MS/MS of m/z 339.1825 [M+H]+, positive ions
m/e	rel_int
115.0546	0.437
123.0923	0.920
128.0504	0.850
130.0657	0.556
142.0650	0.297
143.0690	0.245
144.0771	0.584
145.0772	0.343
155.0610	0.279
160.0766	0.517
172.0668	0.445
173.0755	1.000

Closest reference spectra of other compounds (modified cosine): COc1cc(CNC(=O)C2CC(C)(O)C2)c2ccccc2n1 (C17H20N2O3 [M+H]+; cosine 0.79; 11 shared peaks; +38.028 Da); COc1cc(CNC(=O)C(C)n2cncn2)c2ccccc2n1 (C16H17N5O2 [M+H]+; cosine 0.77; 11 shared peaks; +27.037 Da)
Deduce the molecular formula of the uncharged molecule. C19H22N4O2
Substructure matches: amide, methoxy, benzene ring, pyridine, pyrazole
What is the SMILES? COc1cc(CNC(=O)C(C)n2nc(C)cc2C)c2ccccc2n1
MS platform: Bruker timsTOF Pro 2
Energy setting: 60 eV
Collision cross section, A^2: 180.9
